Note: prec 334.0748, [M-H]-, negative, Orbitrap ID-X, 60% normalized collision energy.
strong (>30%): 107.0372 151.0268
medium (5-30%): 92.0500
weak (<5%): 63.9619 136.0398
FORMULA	C16H17NO5S
SMILES	COc1ccc(C(=O)O)cc1NS(=O)(=O)CCc1ccccc1
